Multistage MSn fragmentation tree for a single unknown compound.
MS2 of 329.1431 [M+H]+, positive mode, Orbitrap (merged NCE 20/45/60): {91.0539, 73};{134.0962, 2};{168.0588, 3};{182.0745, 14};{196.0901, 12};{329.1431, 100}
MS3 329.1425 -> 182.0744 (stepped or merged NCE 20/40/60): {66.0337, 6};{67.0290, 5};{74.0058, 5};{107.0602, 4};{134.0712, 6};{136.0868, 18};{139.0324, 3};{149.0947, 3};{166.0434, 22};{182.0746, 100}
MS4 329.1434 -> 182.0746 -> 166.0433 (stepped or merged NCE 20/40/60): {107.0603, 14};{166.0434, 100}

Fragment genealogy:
C17H21N4OS+ -(C9H9NO)-> C8H12N3S+ -(CH4)-> C7H8N3S+
1. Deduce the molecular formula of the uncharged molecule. C17H20N4OS
2. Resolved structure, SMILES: n1c(C)cc(N2CCN(Cc3ccccc3)C(=O)C2)nc1SC
